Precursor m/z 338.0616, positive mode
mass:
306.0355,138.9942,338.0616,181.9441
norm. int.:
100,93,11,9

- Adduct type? [M+H]+
- Which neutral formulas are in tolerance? C11H13F2N3O5S (-0.2 ppm), C13H10F2N5O2P (+0.9 ppm), C16H16ClNO3S (+1.1 ppm), C11H19ClF3NOS2 (-1.6 ppm), C14H12F5NOS (-4.9 ppm); 46 CHNOPSFCl formulas within 5 ppm
- What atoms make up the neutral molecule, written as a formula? C16H16ClNO3S
- Identify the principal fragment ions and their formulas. 306.0355 C15H13ClNO2S+, 138.9942 C7H4ClO+
- Instrument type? Orbitrap ID-X
- Collision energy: NCE 20%
